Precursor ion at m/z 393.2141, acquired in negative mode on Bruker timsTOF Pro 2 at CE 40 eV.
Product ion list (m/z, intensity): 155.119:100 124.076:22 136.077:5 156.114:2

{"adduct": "[M+HCOO]-", "neutral_mass": "348.2161", "precursor_ion": "C19H29N4O5-", "fragments": "155.119 C8H15N2O-; 136.077 C8H10NO-; 124.076 C7H10NO-", "formula": "C18H28N4O3", "rdbe": "7", "groups": "amide, urea, pyridine", "smiles": "CCCOc1ccc(CNC(=O)NC2CCC(C(=O)NC)CC2)cn1"}
